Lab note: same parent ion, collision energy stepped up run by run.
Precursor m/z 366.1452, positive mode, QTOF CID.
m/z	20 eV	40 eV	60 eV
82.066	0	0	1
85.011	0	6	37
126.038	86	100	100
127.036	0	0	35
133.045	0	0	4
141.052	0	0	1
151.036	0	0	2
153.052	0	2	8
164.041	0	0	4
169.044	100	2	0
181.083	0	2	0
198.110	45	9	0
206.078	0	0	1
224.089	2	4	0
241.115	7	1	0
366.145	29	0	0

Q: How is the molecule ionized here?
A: [M+H]+
Q: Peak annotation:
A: 198.110 C11H14F2N+, 169.044 C7H9N2OS+, 127.036 C7H5F2+
Q: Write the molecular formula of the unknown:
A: C18H21F2N3OS
Q: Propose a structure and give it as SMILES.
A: Cc1nc(C(C)NC(=O)N2CCCC(c3ccc(F)c(F)c3)C2)cs1
